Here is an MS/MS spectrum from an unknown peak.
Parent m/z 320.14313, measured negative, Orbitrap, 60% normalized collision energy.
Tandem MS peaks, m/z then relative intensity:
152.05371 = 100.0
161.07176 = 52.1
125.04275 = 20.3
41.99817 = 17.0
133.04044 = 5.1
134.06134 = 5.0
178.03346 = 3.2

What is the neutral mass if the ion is [M-H]-? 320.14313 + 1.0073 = 321.1504 Da.
There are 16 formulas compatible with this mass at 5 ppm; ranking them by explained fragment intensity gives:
C16H23N3O2S -2.2 ppm, 100%
C9H20FN9OS +2.6 ppm, 100%
C11H24ClN7S +0.5 ppm, 89%
C9H23N9S2 -4.3 ppm, 59%
Tie-break: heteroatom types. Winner C16H23N3O2S (-2.2 ppm, RDBE 7); runner-up C9H20FN9OS needs more element kinds.
Product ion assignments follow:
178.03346 C9H8NOS-, loss of C7H14N2O
152.05371 C8H10NS-, loss of C8H12N2O2
41.99817 CNO-, loss of C15H22N2OS; cyanate
Pieces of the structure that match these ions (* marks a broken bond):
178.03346 *c1sc2c(c1C(N)=O)CCCC2
152.05371 *Nc1sc2c(c1*)CCCC2
The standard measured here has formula C16H23N3O2S and structure NC(=O)c1c(NC(=O)NC2CCCCC2)sc2c1CCCC2.
